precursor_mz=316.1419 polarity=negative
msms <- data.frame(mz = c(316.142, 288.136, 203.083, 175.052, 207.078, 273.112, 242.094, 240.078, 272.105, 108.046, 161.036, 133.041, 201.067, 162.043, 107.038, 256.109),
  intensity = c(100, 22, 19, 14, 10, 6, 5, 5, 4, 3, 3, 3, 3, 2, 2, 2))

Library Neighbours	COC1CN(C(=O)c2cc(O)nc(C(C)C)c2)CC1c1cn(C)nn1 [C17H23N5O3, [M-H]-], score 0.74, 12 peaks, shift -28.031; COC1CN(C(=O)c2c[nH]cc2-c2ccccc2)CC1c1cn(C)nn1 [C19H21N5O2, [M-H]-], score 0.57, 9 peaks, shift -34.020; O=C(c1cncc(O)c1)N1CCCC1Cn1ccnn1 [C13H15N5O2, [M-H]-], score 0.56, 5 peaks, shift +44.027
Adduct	[M-H]-
Formula	C15H19N5O3
Fragments	207.078 C10H11N2O3-, 203.083 C11H11N2O2-, 175.052 C9H7N2O2-, 161.036 C8H5N2O2-, 108.046 C6H6NO-
Rdbe	9
Name	4-[(3S,4S)-3-methoxy-4-(1-methyl-1H-1,2,3-triazol-4-yl)pyrrolidine-1-carbonyl]-6-methylpyridin-2-ol
Smiles	COC1CN(C(=O)c2cc(C)nc(O)c2)CC1c1cn(C)nn1
Instrument	Bruker timsTOF Pro 2
Collision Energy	20/40/60 eV combined
Ccs	173.6
